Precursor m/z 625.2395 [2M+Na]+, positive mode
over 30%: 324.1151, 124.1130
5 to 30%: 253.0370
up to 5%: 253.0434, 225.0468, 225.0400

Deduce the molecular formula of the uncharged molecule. C16H19N3OS
Deduce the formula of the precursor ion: C32H38N6NaO2S2+
Which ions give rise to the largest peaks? 324.1151 C16H19N3NaOS+, 124.1130 C8H14N+
Propose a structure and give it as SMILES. c1cc2sccc2c(NC(=O)C(C2CC2)N2CCCC2)n1
Which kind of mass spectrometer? Bruker timsTOF Pro 2
Collision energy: 60 eV
Collision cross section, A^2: 257.9
